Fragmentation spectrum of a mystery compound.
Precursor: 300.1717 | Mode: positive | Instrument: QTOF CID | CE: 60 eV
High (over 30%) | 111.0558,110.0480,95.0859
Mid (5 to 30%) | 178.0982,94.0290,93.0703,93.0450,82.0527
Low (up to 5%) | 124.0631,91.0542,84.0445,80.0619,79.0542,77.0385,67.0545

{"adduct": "[M+H]+", "neutral_mass": "299.1634", "precursor_ion": "C17H22N3O2+", "fragments": "178.0982 C9H12N3O+, 111.0558 C5H7N2O+, 110.0480 C5H6N2O+, 95.0859 C7H11+, 94.0290 C5H4NO+, 93.0703 C7H9+, 93.0450 C5H5N2+, 82.0527 C4H6N2+", "formula": "C17H21N3O2", "rdbe": "9", "groups": "amide, nitrile, pyridine", "smiles": "N#CCCCOc1cccnc1NC(=O)C1CC2CCC1C2"}
